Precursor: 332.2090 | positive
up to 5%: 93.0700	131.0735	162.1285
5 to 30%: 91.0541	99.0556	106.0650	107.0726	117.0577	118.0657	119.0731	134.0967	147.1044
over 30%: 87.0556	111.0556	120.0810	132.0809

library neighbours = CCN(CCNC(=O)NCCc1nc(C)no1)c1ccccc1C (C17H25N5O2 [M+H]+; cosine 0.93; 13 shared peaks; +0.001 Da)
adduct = [M+H]+
neutral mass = 331.2008
candidate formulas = C17H25N5O2 (+2.7 ppm), C14H29ClF3N3 (+4.6 ppm), C12H26ClN9 (+5.3 ppm), C14H26F5N3 (-9.0 ppm); 16 CHNOPSFCl formulas within 10 ppm
formula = C17H25N5O2
fragments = 132.0809 C9H10N+; 120.0810 C8H10N+; 111.0556 C5H7N2O+; 99.0556 C4H7N2O+; 87.0556 C3H7N2O+
smiles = C(Cc1nc(C)no1)NC(=O)NCCN(CC)c1cccc(C)c1
instrument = Bruker timsTOF Pro 2
collision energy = 60 eV
ccs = 181.9
